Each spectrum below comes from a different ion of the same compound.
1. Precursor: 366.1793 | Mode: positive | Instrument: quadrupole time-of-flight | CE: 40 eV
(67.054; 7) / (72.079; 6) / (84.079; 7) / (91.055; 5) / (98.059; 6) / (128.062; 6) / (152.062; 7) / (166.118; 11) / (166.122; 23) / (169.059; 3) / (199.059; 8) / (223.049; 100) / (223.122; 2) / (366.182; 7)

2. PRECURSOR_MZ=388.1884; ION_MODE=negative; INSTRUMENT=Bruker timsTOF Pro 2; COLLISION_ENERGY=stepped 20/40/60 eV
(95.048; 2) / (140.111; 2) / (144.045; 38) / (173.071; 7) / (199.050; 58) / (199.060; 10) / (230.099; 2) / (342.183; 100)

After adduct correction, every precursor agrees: 343.1901 from 366.1793 as [M+Na]+, 343.1902 from 388.1884 as [M+HCOO]-.
Which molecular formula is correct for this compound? C19H25N3O3. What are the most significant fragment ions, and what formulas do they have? from the [M+HCOO]- precursor, 342.183 C19H24N3O3-; 199.050 C11H7N2O2-; 173.071 C10H9N2O-; 144.045 C9H6NO-. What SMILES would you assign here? CN(CC1CCCCC1O)C(=O)NCc1cc(=O)[nH]c2ccccc12.
